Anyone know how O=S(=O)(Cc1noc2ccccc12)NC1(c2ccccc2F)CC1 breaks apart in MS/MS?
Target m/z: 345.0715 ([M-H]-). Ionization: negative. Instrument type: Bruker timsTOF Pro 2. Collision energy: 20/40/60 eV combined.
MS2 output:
strong (>30%): 161.052
medium (5-30%): 118.030 143.062 281.110 345.071
weak (<5%): 63.962 93.033 95.030 132.046 133.046 141.046 144.046 279.092
